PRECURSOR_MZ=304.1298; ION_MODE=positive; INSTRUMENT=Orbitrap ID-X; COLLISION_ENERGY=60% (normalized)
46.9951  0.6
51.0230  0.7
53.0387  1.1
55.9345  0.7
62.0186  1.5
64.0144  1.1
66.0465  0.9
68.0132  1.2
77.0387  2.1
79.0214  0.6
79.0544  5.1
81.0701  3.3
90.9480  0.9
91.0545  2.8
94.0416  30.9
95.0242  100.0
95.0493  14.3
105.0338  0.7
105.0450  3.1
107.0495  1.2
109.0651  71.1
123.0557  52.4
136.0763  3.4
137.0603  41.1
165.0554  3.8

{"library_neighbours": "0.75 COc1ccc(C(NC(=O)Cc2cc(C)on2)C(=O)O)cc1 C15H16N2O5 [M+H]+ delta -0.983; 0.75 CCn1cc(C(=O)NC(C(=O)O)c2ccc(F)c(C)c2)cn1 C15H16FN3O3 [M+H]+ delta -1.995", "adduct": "[M+H]+", "neutral_mass": "303.1219", "formula": "C15H17N3O4", "fragments": "137.0603 C8H9O2+; 123.0557 C6H7N2O+; 109.0651 C7H9O+; 95.0242 C4H3N2O+; 94.0416 C6H6O+", "diagnostic_ions": "91.0545 = benzyl/tropylium", "smiles": "CCn1cc(C(=O)NC(C(=O)O)c2ccc(OC)cc2)cn1"}
